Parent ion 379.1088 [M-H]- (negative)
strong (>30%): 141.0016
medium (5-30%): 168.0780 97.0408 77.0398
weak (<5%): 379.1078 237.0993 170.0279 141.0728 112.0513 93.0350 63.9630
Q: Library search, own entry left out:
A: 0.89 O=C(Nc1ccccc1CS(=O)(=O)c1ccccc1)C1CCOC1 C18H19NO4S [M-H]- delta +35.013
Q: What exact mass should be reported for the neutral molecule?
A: 380.1154
Q: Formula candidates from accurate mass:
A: C16H20N4O5S (+1.7 ppm), C19H16F4N2O2 (+3.4 ppm), C18H21ClN2O5 (+5.7 ppm), C12H21F5N4S2 (+8.7 ppm); 148 CHNOPSFCl formulas within 10 ppm
Q: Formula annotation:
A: C16H20N4O5S
Q: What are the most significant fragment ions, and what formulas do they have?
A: 168.0780 C7H10N3O2-, 141.0016 C6H5O2S-, 97.0408 C4H5N2O-, 77.0398 C6H5-, 63.9630 O2S-
Q: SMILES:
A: Cc1cc(NC(=O)CN(C)C(=O)CN(C)S(=O)(=O)c2ccccc2)no1
Q: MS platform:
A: Bruker timsTOF Pro 2
Q: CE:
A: stepped 20/40/60 eV
Q: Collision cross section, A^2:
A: 184.9
